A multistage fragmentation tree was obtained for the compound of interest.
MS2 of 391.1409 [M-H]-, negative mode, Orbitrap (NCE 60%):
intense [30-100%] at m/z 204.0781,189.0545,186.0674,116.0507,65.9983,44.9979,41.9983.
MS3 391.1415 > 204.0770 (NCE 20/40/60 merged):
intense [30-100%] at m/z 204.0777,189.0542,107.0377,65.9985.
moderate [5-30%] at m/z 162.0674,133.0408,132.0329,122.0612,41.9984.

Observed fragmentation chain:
C21H19N4O4- -(C11H9NO2)-> C10H10N3O2-
1. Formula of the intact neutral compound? C21H20N4O4
2. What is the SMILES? n1oc(C2Cc3ccccc3N2C(C)=O)nc1CC(=O)Nc1ccccc1OC
